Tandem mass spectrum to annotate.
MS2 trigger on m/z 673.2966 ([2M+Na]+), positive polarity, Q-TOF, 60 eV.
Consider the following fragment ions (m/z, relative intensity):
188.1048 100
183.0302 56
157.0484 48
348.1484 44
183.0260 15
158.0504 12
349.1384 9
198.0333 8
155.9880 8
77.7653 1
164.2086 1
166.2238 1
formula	C17H19N5O2
smiles	O=C(Nc1nc2ccccn2n1)NC(CCCO)c1ccccc1
